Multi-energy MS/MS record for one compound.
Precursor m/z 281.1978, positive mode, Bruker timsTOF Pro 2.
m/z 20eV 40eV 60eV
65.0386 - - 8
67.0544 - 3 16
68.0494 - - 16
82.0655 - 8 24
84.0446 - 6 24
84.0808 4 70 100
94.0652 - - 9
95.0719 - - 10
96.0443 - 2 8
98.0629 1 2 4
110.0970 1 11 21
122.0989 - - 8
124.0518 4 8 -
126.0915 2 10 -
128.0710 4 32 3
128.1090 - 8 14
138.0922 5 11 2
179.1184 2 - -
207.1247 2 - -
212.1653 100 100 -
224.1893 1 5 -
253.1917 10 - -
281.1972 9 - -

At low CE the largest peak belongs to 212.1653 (C12H22NO2+); by high CE, 84.0808 (C5H10N+) is largest.
Q: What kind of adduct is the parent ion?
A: [M+H]+
Q: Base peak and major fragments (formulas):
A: 212.1653 C12H22NO2+, 138.0922 C8H12NO+, 128.1090 C7H14NO+, 128.0710 C6H10NO2+, 126.0915 C7H12NO+, 110.0970 C7H12N+, 95.0719 C6H9N+, 84.0808 C5H10N+
Q: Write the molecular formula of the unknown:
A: C14H24N4O2
Q: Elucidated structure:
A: CC(C)COC1CCN(C(=O)CCn2ccnn2)CC1
